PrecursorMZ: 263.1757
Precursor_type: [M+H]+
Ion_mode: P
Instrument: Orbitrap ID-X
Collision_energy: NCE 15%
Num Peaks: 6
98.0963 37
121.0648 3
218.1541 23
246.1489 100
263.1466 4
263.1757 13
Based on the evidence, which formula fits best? C15H22N2O2. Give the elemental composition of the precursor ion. C15H23N2O2+. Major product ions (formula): 246.1489 C15H20NO2+; 218.1541 C14H20NO+; 98.0963 C6H12N+. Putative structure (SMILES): CC1CCN(C(=O)COc2cccc(CN)c2)CC1. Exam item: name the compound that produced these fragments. {3-[2-(4-methylpiperidin-1-yl)-2-oxoethoxy]benzyl}amine.
